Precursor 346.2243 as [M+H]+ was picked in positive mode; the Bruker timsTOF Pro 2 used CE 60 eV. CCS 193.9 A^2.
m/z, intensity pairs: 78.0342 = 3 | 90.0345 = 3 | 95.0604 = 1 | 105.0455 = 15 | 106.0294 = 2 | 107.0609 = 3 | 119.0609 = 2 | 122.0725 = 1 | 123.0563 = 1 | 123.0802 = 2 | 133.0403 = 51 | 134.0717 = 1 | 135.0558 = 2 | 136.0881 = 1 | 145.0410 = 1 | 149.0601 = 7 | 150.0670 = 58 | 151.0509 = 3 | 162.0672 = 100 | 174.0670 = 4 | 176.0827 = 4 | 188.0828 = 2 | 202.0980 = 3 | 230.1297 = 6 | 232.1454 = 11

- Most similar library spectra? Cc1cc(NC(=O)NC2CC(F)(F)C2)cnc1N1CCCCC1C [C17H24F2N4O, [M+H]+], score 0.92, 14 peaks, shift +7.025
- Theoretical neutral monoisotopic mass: 345.2165
- Possible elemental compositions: C18H27N5O2 (+1.6 ppm), C16H32N3O3P (-3.2 ppm), C15H31N5O2S (-8.2 ppm); 19 CHNOPSFCl formulas within 10 ppm
- what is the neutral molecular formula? C18H27N5O2
- Anyone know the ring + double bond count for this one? 8
- Groups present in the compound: amide; urea; pyridine; piperidine
- Translate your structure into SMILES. CC(=O)NC1CN(C(=O)Nc2cnc(N3CCCCC3C)c(C)c2)C1
